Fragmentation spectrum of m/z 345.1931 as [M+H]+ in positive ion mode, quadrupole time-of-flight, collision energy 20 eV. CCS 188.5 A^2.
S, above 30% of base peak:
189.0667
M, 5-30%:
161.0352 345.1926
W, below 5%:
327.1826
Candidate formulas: C18H24N4O3 (+2.9 ppm), C13H30FN2O5P (-5.3 ppm), C11H29FN6OS2 (+8.7 ppm); 42 CHNOPSFCl formulas within 10 ppm
Molecular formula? C18H24N4O3
Equivalents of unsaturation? 9
What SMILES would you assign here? CCOc1nc2cc(C(=O)NC3C(=O)NCC3(CC)CC)ccc2[nH]1
